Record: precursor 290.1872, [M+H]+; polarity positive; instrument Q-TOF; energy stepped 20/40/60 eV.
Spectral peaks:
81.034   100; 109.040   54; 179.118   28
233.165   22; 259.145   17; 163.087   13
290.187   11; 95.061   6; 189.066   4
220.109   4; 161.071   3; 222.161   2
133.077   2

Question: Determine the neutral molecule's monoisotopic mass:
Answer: 289.1790
Question: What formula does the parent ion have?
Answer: C16H24N3O2+
Question: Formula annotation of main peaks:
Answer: 179.118 C10H15N2O+, 109.040 C5H5N2O+, 81.034 C5H5O+
Question: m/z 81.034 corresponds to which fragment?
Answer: C5H5O+
Question: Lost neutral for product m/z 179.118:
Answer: C6H9NO
Question: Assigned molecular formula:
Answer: C16H23N3O2
Question: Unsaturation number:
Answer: 7
Question: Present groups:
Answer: amide; furan; pyrazole
Question: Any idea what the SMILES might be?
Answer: CCC(CC)n1nc(C(=O)N(C)Cc2ccoc2)cc1C
Question: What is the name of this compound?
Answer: N-[(furan-3-yl)methyl]-N,5-dimethyl-1-(pentan-3-yl)-1H-pyrazole-3-carboxamide
